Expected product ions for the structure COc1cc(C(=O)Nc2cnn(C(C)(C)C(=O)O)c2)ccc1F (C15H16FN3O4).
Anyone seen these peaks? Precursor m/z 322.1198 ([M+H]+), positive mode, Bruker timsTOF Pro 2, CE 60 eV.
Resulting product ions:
74.016 [4%]
75.024 [7%]
77.040 [30%]
82.041 [3%]
95.030 [64%] (C6H4F+)
97.046 [14%] (C6H6F+)
110.018 [32%]
123.036 [3%]
125.041 [92%] (C7H6FO+)
143.051 [3%]
153.036 [100%] (C8H6FO2+)
164.052 [6%]
CCS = 180.6
